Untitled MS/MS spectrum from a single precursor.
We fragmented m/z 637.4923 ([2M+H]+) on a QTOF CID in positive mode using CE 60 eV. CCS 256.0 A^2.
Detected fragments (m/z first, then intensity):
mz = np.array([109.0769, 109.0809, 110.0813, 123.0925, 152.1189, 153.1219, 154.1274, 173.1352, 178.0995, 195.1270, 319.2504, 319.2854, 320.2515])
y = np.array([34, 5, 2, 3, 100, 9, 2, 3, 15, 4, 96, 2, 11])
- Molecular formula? C18H30N4O
- Can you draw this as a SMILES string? CCCC(NC(=O)N1CCCc2c(cnn2C)C1)C1CCCC1
- Name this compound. N-(1-cyclopentylbutyl)-1-methyl-1H,4H,5H,6H,7H,8H-pyrazolo[4,3-c]azepine-5-carboxamide
